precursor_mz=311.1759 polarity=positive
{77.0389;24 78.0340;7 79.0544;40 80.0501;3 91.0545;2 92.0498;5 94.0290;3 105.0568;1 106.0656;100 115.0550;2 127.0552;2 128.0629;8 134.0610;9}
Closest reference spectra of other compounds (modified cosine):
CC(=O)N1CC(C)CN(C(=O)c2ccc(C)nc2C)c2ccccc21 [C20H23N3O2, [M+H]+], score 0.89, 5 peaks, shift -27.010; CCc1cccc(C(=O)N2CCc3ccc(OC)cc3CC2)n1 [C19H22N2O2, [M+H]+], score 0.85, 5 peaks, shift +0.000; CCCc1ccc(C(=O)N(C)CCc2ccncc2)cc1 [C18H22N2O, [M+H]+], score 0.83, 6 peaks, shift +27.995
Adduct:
[M+H]+
How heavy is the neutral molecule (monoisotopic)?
310.1681
What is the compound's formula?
C19H22N2O2
Assign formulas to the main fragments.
134.0610 C8H8NO+; 128.0629 C10H8+; 106.0656 C7H8N+; 79.0544 C6H7+; 77.0389 C6H5+
In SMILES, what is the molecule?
O=C(NCC1CCOC1c1ccccc1)c1cccn1C1CC1
Instrument:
Bruker timsTOF Pro 2
CE:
60 eV
Collision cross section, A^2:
173.9
